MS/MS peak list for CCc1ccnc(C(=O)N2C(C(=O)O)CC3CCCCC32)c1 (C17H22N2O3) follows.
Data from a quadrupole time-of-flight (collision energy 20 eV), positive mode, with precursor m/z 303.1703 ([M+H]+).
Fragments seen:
strong (>30%): 257.1659 [C16H21N2O+] 303.1710 [C17H23N2O3+]
medium (5-30%): 124.1126 [C8H14N+] 151.0874 [C8H11N2O+] 177.1028 [C10H13N2O+]
weak (<5%): 106.0656 [C7H8N+] 134.0608 [C8H8NO+] 207.0770 [C10H11N2O3+]
